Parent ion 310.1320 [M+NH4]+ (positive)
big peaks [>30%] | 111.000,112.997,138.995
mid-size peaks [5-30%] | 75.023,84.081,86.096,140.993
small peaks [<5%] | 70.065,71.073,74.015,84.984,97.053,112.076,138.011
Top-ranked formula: C15H17ClN2O2
Interpreted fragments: 138.995 C7H4ClO+, 111.000 C6H4Cl+, 86.096 C5H12N+, 84.081 C5H10N+, 75.023 C6H3+
Resolved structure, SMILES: CCOc1cc(Cl)ccc1NC(=O)C1(C#N)CCCC1
Instrument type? Bruker timsTOF Pro 2
Which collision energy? 60 eV
Collision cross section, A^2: 176.6
